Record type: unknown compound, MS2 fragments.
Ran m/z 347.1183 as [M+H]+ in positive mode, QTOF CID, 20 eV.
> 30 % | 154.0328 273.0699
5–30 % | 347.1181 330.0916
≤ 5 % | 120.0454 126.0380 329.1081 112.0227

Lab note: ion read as [M+H]+, so M = 347.1183 - 1.0073 = 346.1110 Da.
Candidates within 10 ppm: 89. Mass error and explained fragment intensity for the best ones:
C13H19FN4O4S -0.2 ppm, 67%
C13H25ClF2N2S2 -1.6 ppm, 67%
C14H23N2O4PS -1.7 ppm, 69%
C15H23ClN2O3S -2.2 ppm, 67%
C16H18N4O3S +3.1 ppm, 95%
Preferred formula C16H18N4O3S -- +3.1 ppm, RDBE 10, strongest fragment support.
Fragment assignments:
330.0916 C16H16N3O3S+, loss of ammonia (H3N)
273.0699 C14H13N2O2S+, loss of C2H6N2O
154.0328 C7H8NOS+, loss of C9H11N3O2
120.0454 C7H6NO+, loss of C9H13N3O2S
Confirmed: c1sc(C)nc1CCC(=O)Nc1ccc(C(=O)NCC(N)=O)cc1 (C16H18N4O3S).
Heads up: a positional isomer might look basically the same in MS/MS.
